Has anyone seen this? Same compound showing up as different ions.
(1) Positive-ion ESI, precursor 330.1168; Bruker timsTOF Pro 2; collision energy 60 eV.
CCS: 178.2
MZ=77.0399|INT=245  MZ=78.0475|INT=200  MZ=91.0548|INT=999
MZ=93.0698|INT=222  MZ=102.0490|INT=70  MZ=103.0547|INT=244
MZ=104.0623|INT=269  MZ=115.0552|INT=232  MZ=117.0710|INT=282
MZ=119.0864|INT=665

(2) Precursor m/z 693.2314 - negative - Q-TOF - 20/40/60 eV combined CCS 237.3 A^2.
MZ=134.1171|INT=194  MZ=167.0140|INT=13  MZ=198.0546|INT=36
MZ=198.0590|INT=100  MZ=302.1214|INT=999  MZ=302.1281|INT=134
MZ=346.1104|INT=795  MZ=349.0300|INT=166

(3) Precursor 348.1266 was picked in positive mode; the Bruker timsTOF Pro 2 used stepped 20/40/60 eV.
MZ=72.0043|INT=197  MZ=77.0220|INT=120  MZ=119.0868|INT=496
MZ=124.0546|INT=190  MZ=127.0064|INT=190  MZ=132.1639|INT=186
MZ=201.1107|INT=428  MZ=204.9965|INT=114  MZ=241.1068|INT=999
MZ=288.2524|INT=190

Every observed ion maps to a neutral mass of 347.1201 from 330.1168 as [M+H-H2O]+, 347.1193 from 693.2314 as [2M-H]-, 347.1193 from 348.1266 as [M+H]+.
FORMULA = C18H21NO4S
FRAGMENTS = from the [2M-H]- precursor, 346.1104 C18H20NO4S-, 302.1214 C17H20NO2S-, 198.0590 C9H12NO2S-
SMILES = Cc1cc(C)c(S(=O)(=O)NCc2ccccc2CC(=O)O)c(C)c1
NAME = 2-{2-[(2,4,6-trimethylbenzenesulfonamido)methyl]phenyl}acetic acid
